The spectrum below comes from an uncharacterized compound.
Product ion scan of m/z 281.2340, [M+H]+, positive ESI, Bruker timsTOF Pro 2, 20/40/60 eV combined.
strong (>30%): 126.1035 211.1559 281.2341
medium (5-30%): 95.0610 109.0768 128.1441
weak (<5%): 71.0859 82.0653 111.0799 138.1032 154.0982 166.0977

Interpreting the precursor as [M+H]+ gives M = 281.2340 - 1.0073, i.e. 280.2267 Da.
Of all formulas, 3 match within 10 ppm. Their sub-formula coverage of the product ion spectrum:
C15H28N4O +1.5 ppm, 100%
C12H29FN4O2 -2.6 ppm, 8%
C8H25FN10 +7.0 ppm, 47%
Given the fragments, C15H28N4O is the most plausible formula (+1.5 ppm; RDBE 4).
Given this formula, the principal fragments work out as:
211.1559 C10H19N4O+, loss of C5H10
138.1032 C7H12N3+, loss of C8H17NO
128.1441 C8H18N+, loss of C7H11N3O
126.1035 C6H12N3+, loss of C9H17NO
111.0799 C7H11O+, loss of C8H18N4
109.0768 C6H9N2+, loss of C9H20N2O
95.0610 C5H7N2+, loss of C10H22N2O
82.0653 C5H8N+, loss of C10H21N3O
Cleavage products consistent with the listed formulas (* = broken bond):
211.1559 *N(CC)CC(=O)Nc1c(C)nn(C)c1C
128.1441 *CN(CC)C(C)C(C)C
126.1035 *Nc1c(C)nn(C)c1C
109.0768 *c1c(C)nn(C)c1C
Note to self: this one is CCN(CC(=O)Nc1c(C)nn(C)c1C)C(C)C(C)C, C15H28N4O.
